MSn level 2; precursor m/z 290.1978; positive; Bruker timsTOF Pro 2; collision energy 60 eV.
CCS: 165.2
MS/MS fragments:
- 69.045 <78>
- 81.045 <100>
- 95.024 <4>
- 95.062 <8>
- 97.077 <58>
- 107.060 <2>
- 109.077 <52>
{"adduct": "[M+H]+", "formula": "C15H23N5O", "smiles": "CCn1cncc1CNC1CCOC1c1ccnn1CC"}
